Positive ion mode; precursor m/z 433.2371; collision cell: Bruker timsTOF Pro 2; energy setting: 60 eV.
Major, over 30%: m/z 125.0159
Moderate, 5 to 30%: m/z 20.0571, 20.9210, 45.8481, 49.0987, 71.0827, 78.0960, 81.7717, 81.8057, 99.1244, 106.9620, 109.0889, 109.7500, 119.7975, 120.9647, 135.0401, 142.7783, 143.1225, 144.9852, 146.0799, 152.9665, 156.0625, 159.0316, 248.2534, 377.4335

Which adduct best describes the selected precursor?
[M+H]+
Proposed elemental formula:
C23H33ClN4O2
What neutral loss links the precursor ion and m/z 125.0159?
C16H28N4O2
Substructures:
secondary amine; tertiary amine; benzene ring; morpholine; pyrazole; aryl chloride
Tentative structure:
Cc1nn(Cc2ccccc2Cl)c(C)c1CNCC(C1CCOC1)N1CCOCC1
